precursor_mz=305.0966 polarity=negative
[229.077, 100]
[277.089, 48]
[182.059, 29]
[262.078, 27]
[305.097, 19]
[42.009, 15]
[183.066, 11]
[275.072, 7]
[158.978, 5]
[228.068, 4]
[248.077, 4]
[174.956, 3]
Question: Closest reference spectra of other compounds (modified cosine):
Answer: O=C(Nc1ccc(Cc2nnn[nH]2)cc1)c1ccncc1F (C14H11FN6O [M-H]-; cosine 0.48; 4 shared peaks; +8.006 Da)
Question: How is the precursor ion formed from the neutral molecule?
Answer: [M-H]-
Question: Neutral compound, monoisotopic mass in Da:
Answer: 306.1029
Question: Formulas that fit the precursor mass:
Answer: C15H15F5O (-1.4 ppm), C14H20ClFO4 (+1.5 ppm), C8H18N8OS2 (-2.0 ppm), C16H11FN6 (+3.1 ppm); 26 CHNOPSFCl formulas within 5 ppm
Question: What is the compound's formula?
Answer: C16H11FN6
Question: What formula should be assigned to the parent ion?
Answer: C16H10FN6-
Question: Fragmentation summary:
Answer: 275.072 C16H8FN4-
Question: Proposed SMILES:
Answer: Nc1c(-c2nnnn2-c2ccc(F)cc2)cnc2ccccc12
Question: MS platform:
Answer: Orbitrap ID-X
Question: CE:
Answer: NCE 20/30/60 merged
